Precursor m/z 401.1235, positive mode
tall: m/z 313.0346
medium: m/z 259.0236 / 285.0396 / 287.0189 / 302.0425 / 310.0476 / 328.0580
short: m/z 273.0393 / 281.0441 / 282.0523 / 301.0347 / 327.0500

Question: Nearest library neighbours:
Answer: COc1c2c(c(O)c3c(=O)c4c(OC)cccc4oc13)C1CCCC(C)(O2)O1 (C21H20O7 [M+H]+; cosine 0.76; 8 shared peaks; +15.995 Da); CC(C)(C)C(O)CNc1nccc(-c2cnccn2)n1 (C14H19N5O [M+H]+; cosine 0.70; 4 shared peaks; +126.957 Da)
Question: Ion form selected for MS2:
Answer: [M+H]+
Question: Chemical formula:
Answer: C21H20O8
Question: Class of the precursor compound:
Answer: Benzopyrans / 1-benzopyrans
Question: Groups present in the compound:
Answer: phenol; methoxy; benzene ring
Question: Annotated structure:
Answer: COc1c2c(c(O)c3c(=O)c4c(OC)c(O)ccc4oc13)C1CCCC(C)(O2)O1
Question: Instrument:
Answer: Orbitrap ID-X
Question: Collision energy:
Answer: NCE 60
